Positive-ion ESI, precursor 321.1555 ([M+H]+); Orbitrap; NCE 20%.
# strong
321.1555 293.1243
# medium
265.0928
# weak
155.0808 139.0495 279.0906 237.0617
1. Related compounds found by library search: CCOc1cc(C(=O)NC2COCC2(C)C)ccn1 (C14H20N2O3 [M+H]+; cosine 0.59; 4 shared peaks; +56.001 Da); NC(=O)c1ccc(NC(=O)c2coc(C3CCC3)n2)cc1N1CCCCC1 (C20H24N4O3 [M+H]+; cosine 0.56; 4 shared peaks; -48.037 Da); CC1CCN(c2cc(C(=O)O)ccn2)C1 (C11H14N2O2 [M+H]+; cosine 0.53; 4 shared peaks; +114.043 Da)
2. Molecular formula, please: C15H20N4O4
3. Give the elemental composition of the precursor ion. C15H21N4O4+
4. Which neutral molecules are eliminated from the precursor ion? C2H4 (ethylene) to 293.1243
5. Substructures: ester, pyrazole, pyrimidine
6. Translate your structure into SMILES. CCOC(=O)c1cnn(-c2nc(OCC)cc(OCC)n2)c1C
